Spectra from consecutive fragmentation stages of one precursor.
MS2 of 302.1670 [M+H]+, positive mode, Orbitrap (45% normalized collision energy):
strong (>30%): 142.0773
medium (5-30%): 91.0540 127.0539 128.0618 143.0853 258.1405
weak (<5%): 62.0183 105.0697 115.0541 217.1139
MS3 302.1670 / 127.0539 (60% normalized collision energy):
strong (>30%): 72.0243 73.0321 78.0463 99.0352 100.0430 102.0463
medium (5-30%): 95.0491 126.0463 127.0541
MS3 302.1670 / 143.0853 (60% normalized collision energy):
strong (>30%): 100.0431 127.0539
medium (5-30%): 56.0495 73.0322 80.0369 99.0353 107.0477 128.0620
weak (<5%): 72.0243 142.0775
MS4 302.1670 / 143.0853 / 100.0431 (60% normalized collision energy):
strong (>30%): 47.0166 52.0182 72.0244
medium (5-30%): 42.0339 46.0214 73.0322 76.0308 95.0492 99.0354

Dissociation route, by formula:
C17H21FN3O+, minus C7H14FN3O gives C10H7+
C17H21FN3O+, minus C6H10FN3O gives C11H11+
What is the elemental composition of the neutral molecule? C17H20FN3O. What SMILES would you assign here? n1cnc(NCC2(c3ccccc3)CC(O)C2)c(F)c1CC.
